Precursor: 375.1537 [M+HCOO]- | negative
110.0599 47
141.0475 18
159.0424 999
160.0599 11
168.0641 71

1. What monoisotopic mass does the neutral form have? 330.1555
2. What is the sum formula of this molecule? C16H21F3N2O2
3. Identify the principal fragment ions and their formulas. 159.0424 C8H6F3-, 110.0599 C6H8NO-
4. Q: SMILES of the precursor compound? Cc1cc(C(F)(F)F)ccc1CNC(=O)NCC1CCOCC1
5. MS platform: Bruker timsTOF Pro 2
6. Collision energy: 60 eV
7. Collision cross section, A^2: 190.2
